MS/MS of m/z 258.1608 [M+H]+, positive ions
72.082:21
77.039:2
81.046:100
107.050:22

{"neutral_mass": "257.1528", "formula": "C15H19N3O", "diagnostic_ions": "77.039 = phenyl", "rdbe": "8", "smiles": "CC1(C)CN(Cc2c[nH]cn2)Cc2ccccc2O1", "instrument": "Bruker timsTOF Pro 2", "collision_energy": "40 eV", "ccs": "157.5"}
